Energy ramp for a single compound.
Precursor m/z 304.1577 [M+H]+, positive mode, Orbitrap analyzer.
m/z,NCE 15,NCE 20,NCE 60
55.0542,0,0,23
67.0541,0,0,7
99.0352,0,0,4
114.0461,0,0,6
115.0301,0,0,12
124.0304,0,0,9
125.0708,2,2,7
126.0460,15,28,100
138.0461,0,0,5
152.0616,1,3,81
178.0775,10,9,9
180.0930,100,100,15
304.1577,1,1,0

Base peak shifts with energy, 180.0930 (C9H11FN3+) first, then 126.0460 (C5H5FN3+) at the top of the ramp.
fragments	180.0930 C9H11FN3+; 178.0775 C9H9FN3+; 152.0616 C7H7FN3+; 126.0460 C5H5FN3+; 55.0542 C4H7+
formula	C15H18FN5O
smiles	CCc1cnc(OC2CCN(c3ncc(F)cn3)CC2)nc1
